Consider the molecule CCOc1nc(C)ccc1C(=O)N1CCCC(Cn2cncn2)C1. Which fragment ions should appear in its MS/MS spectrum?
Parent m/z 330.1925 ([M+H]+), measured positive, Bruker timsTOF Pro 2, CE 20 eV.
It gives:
        MZ  abundance Annotation
================================
  136.0402         10   C7H6NO2+
  164.0714        100  C9H10NO2+
  167.1297          2   C8H15N4+
  233.1299          5 C13H17N2O2+
  261.1604          2 C15H21N2O2+
  302.1621          6 C15H20N5O2+
  330.1931         26 C17H24N5O2+
CCS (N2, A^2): 178.5
